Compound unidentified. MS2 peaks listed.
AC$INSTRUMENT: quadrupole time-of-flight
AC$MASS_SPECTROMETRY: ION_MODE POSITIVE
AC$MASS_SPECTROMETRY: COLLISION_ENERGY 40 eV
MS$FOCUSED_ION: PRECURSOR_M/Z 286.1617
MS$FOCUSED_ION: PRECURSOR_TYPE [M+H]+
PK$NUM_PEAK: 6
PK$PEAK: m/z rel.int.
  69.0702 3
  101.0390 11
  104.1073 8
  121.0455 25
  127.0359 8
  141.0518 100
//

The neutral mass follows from [M+H]+ as 286.1617 - 1.0073 = 285.1544 Da.
Mass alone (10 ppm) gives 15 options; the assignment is C15H21F2NO2, error +1.4 ppm, RDBE 5.
Peak-by-peak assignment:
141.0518 C8H7F2+, loss of C7H15NO2
127.0359 C7H5F2+, loss of C8H17NO2
104.1073 C5H14NO+, loss of C10H8F2O
101.0390 C8H5+, loss of C7H17F2NO2
69.0702 C5H9+, loss of C10H13F2NO2
Matched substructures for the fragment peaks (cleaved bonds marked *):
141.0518 *C(C)c1ccc(F)cc1F
127.0359 *C(*)c1ccc(F)cc1F
104.1073 *NC(CO)C(C)C
69.0702 *CC(*)C(C)C
With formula C15H21F2NO2, the structure that explains the spectrum is CC(CC(=O)NC(CO)C(C)C)c1ccc(F)cc1F.
